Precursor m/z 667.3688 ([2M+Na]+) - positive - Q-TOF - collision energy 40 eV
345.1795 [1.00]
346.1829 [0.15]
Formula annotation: C17H26N2O4.
